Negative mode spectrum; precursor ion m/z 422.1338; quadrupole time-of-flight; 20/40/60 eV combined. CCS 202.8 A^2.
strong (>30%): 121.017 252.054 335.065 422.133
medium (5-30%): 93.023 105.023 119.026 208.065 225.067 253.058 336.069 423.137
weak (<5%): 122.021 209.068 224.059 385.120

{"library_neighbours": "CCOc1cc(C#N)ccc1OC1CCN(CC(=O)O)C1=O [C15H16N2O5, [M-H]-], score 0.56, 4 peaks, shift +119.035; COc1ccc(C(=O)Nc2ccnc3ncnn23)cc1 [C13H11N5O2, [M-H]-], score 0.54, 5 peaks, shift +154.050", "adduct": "[M-H]-", "neutral_mass": "423.1406", "formula": "C20H20F3N3O4", "fragments": "335.065 C16H10F3N2O3-; 225.067 C13H9N2O2-; 208.065 C13H8N2O-; 121.017 C6H3NO2-; 119.026 C6H3N2O-", "smiles": "O=C(NC(C(=O)N1CCOCC1)c1ccccc1)c1ccc(OCC(F)(F)F)nc1"}
